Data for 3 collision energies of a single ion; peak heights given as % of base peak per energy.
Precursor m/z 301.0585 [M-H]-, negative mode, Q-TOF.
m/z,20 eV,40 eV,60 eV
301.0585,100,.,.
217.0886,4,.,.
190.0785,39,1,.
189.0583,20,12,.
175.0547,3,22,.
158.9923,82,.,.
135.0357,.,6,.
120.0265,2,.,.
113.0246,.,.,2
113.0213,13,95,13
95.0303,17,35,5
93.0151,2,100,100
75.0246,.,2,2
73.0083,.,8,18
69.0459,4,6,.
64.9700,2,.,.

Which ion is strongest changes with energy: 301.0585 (C11H11F2N4O2S-) at the low end, 93.0151 (C6H2F-) at the high end.
Fragments	158.9923 C6H4FO2S-, 113.0213 C6H3F2-, 95.0303 C6H4F-, 93.0151 C6H2F-, 73.0083 C6H-
Formula	C11H12F2N4O2S
Smiles	CCn1cnnc1CNS(=O)(=O)c1c(F)cccc1F
Name	N-[(4-ethyl-4H-1,2,4-triazol-3-yl)methyl]-2,6-difluorobenzene-1-sulfonamide
